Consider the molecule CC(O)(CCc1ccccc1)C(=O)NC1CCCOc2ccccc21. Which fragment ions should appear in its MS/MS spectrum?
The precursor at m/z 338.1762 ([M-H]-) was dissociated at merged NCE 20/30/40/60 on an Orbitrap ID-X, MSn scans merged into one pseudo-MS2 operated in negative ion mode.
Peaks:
**HIGH [> 30 %]** 93.035 [C6H5O-]; 131.050 [C9H7O-]; 147.082 [C10H11O-]; 338.176 [C21H24NO3-]
**MID [5–30 %]** 65.040 [C5H5-]; 69.035 [C4H5O-]; 129.071 [C10H9-]; 192.103 [C11H14NO2-]
**LOW [≤ 5 %]** 41.003 [C2HO-]; 103.055 [C8H7-]; 120.046 [C7H6NO-]; 159.044; 162.093 [C10H12NO-]; 175.077 [C11H11O2-]
